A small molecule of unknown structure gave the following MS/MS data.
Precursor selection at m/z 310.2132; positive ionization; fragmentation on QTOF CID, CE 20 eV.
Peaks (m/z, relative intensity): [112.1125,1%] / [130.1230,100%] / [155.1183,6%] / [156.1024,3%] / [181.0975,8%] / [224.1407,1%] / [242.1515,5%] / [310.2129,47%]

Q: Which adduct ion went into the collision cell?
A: [M+H]+
Q: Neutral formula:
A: C16H27N3O3
Q: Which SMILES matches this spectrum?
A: CCC1(C)CN(C(=O)NCCCc2c(C)noc2C)CCO1
Q: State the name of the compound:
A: N-[3-(3,5-dimethyl-1,2-oxazol-4-yl)propyl]-2-ethyl-2-methylmorpholine-4-carboxamide
